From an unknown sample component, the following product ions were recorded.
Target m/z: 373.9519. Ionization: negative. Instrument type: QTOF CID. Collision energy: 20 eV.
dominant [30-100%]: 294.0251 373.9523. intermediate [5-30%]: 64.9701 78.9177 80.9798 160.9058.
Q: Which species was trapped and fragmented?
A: [M-H]-
Q: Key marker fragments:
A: 78.9177 = bromide
Q: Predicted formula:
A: C13H14BrNO3S2
Q: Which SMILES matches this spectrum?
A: COc1ccccc1CCNS(=O)(=O)c1ccc(Br)s1
